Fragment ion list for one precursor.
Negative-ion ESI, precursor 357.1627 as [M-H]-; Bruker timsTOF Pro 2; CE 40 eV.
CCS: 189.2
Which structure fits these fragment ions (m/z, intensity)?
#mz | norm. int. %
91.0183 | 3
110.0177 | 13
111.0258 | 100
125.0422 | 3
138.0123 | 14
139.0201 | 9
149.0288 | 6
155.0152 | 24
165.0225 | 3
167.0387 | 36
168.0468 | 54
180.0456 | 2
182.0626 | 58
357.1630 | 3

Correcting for [M-H]-, the parent compound comes out at 357.1627 + 1.0073 = 358.1700 Da.
Of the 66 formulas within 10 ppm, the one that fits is C20H23FN2O3 (+2.0 ppm, RDBE 10).
Candidate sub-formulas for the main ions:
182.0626 C9H9FNO2-, loss of C11H13NO
168.0468 C8H7FNO2-, loss of C12H15NO
167.0387 C8H6FNO2-, loss of C12H16NO
138.0123 C7H3FO2-, loss of C13H19N2O
111.0258 C6H4FO-, loss of C14H18N2O2
Identified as CN(CC1(O)CCN(Cc2ccccc2)C1)C(=O)c1cc(F)ccc1O (molecular formula C20H23FN2O3).
